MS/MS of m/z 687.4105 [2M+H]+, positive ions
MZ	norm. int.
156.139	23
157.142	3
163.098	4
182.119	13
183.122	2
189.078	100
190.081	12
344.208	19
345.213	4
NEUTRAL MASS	343.2008
FORMULA	C18H25N5O2
GROUPS	urea; pyridine; pyrrolidine; pyrazole
SMILES	Cc1nn(C)c2ncc(NC(=O)N3CCCC3C3CCOCC3)cc12
NAME	N-{1,3-dimethyl-1H-pyrazolo[3,4-b]pyridin-5-yl}-2-(oxan-4-yl)pyrrolidine-1-carboxamide
INSTRUMENT	Bruker timsTOF Pro 2
COLLISION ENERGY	60 eV
CCS	261.2
